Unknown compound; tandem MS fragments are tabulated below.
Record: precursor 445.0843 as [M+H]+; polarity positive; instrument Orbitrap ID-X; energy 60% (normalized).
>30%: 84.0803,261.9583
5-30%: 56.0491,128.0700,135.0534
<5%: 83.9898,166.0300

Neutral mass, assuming [M+H]+: 445.0843 - 1.0073 = 444.0770 Da.
The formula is C15H21IN6O2 (-0.1 ppm, RDBE 8).
Interpreting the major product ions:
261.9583 C5H5IN5+, loss of C10H17NO2
135.0534 C5H5N5+, loss of C10H17INO2
128.0700 C6H10NO2+, loss of C9H12IN5
84.0803 C5H10N+, loss of C10H12IN5O2; tetrahydropyridinium (piperidine type)
56.0491 C3H6N+, loss of C12H16IN5O2
Interpreted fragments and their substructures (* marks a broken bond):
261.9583 *n1nc(I)c2c(N)ncnc21
135.0534 *c1nn(*)c2ncnc(N)c12
84.0803 *C1CCCN(*)C1
The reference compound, C(=O)(OC(C)(C)C)N1CCCC(n2nc(I)c3c(N)ncnc32)C1, has the formula C15H21IN6O2.
